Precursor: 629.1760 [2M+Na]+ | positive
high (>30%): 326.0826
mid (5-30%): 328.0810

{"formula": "C16H17NO3S", "rdbe": "9", "instrument": "Bruker timsTOF Pro 2", "collision_energy": "20 eV", "ccs": "239.1"}
